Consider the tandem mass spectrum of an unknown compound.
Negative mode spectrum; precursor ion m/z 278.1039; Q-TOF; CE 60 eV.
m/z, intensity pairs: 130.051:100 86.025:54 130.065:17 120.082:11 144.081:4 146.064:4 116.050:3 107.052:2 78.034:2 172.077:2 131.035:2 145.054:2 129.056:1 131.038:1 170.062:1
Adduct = [M-H]-
Formula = C14H17NO5
Groups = carboxylic acid, amide, benzene ring
Smiles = Cc1cc(C)c(C(=O)O)cc1NC(=O)C1COCCO1
Name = 5-(1,4-dioxane-2-amido)-2,4-dimethylbenzoic acid
